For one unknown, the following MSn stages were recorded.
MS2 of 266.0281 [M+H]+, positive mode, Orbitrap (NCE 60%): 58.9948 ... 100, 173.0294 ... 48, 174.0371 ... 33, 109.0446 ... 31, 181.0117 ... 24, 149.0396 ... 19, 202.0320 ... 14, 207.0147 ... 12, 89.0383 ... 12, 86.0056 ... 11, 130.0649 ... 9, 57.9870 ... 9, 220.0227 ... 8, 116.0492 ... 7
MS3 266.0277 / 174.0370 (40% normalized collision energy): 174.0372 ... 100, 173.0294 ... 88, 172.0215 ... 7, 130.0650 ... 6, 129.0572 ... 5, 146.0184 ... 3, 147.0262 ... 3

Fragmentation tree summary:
C12H9FNO3S+, minus C2HFO3 gives C10H8NS+
Formula: C12H8FNO3S
Smiles: O=C(O)c1cnc(C=Cc2ccc(O)c(F)c2)s1
